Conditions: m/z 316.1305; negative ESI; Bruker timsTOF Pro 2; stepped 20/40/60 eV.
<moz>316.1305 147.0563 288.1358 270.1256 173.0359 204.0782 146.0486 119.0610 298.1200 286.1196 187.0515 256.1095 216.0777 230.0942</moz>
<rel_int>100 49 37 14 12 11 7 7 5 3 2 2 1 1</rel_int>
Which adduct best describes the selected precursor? [M-H]-. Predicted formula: C16H19N3O4. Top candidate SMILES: O=C(CN1CCCCC(O)C1=O)Nc1ccc2c(c1)CC(=O)N2.
